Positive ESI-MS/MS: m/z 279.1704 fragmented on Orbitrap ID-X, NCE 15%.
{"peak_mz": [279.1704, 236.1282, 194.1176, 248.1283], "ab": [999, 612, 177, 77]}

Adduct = [M+H]+
Formula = C15H22N2O3
Precursor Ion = C15H23N2O3+
Groups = amide, methoxy, secondary amine, benzene ring
Smiles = CNCCC(=O)N1CCc2cc(OC)c(OC)cc2C1
